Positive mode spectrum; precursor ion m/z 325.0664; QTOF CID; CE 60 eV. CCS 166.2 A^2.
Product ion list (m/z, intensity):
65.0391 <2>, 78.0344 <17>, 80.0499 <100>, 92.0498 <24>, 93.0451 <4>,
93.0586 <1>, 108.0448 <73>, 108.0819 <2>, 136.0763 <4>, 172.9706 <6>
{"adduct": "[M+H]+", "formula": "C13H17BrN4O", "smiles": "CCOc1ncccc1CNCc1nn(C)cc1Br"}
